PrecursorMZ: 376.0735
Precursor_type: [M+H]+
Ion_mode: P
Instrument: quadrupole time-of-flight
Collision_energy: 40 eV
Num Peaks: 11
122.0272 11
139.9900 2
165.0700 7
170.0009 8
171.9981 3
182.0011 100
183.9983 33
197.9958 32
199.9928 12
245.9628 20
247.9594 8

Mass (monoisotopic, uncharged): 375.0656. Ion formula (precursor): C14H19ClN3O5S+. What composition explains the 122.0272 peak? C3H8NO2S+. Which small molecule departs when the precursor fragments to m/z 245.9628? C6H14N2O. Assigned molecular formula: C14H18ClN3O5S. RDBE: 7. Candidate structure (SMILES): CCNC(=O)CN(CC)S(=O)(=O)c1cc2c(cc1Cl)NC(=O)CO2. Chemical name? N-ethyl-2-(N-ethyl-6-chloro-3-oxo-3,4-dihydro-2H-1,4-benzoxazine-7-sulfonamido)acetamide.
